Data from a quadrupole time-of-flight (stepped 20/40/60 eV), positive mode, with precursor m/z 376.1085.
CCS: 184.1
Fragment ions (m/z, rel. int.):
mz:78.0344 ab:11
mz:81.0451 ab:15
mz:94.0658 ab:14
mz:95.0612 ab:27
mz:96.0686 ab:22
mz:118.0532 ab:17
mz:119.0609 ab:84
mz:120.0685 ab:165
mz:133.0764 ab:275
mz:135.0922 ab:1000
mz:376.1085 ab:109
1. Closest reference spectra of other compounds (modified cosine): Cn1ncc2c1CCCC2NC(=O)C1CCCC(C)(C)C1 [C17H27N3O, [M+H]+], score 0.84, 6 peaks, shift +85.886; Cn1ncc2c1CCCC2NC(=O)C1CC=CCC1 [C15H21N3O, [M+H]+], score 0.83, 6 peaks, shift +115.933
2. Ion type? [M+H]+
3. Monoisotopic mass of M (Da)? 375.1001
4. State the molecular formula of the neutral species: C16H17N5O4S
5. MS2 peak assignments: 135.0922 C8H11N2+, 133.0764 C8H9N2+, 120.0685 C7H8N2+, 119.0609 C7H7N2+
6. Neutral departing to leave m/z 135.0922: C8H7N3O4S
7. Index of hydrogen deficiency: 11
8. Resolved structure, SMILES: Cn1ccnc1C(NS(=O)(=O)c1ccc2[nH]c(=O)[nH]c(=O)c2c1)C1CC1
